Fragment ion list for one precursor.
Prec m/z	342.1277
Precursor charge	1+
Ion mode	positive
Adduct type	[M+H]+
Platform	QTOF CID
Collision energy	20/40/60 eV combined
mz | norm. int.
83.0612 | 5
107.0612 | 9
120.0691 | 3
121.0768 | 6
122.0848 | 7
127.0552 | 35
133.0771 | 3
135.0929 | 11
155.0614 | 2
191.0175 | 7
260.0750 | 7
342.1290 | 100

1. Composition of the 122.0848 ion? C7H10N2+
2. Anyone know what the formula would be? C18H19N3O2S
3. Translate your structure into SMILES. Cn1ccnc1C1CCCN1S(=O)(=O)c1ccc2ccccc2c1
